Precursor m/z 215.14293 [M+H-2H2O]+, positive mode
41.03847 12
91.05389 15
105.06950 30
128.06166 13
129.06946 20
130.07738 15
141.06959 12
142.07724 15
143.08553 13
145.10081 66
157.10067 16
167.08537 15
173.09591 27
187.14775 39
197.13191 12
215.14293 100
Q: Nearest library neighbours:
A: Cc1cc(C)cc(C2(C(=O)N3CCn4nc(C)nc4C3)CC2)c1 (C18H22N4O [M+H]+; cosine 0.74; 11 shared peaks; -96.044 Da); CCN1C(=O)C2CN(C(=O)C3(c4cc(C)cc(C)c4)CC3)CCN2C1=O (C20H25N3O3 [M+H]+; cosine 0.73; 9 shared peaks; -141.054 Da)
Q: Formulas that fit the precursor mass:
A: C13H24F2S (+0.4 ppm), C15H22O3 (-0.4 ppm), C10H23ClN4O (+3.0 ppm), C8H22N6OS (-3.2 ppm), C9H23N4O2P (+3.7 ppm)
Q: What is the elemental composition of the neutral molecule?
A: C15H22O3
Q: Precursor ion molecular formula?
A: C15H19O+
Q: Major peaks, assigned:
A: 187.14775 C14H19+; 145.10081 C11H13+; 105.06950 C8H9+
Q: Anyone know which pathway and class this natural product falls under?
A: Terpenoids > Sesquiterpenoids > Guaiane sesquiterpenoids
Q: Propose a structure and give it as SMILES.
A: CC1=CC(=O)C(=C(C)C)CC2(O)C1CCC2(C)O
Q: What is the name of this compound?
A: Procurcumadiol
Q: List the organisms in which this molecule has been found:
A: Curcuma phaeocaulis, Curcuma longa
Q: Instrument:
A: Orbitrap ID-X
Q: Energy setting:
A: NCE 20/30/60 merged
